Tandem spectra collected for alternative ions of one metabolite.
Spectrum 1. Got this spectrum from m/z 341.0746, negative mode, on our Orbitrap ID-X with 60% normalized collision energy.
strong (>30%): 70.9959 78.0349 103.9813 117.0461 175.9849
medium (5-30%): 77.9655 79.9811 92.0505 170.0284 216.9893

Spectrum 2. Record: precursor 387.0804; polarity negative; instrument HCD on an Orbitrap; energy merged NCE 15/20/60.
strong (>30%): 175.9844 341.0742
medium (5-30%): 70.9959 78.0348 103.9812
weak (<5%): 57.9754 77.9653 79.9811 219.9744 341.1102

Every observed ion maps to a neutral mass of 342.0819 from 341.0746 as [M-H]-; 342.0822 from 387.0804 as [M+HCOO]-.
What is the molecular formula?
C13H18N4O3S2
Write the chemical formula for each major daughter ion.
from the [M+HCOO]- precursor, 341.0742 C13H17N4O3S2-, 175.9844 C5H6NO2S2-, 78.0348 C5H4N-
Annotation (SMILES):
C(CCn1ccnc1C)NC(=O)c1sc(S(N)(=O)=O)cc1C
